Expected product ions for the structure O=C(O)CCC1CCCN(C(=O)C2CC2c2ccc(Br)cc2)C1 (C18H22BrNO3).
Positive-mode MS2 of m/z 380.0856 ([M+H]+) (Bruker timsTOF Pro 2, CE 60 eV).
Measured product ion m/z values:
strong (>30%): 115.055 [C9H7+] 116.062 [C9H8+] 144.057 [C10H8O+]
medium (5-30%): 96.081 [C6H10N+] 140.106 [C8H14NO+]
